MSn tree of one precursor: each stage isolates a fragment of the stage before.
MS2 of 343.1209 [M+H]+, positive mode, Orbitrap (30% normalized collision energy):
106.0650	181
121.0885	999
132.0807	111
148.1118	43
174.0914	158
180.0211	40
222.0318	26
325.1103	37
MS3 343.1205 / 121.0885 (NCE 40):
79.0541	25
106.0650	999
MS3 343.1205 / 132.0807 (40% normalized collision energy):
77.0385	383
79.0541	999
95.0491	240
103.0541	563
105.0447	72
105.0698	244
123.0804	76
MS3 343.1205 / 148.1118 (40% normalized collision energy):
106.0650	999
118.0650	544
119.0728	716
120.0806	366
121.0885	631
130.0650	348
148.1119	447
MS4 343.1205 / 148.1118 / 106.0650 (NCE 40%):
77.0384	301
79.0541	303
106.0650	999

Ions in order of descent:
C19H20ClN2O2+, minus C11H9ClNO2 gives C8H11N+
C19H20ClN2O2+, minus C10H10ClNO2 gives C9H10N+
C19H20ClN2O2+, minus C9H6ClNO2 gives C10H14N+, minus C3H6 gives C7H8N+
formula: C19H19ClN2O2
smiles: CCc1ccc(NC2CC(=O)N(c3ccc(Cl)cc3C)C2=O)cc1
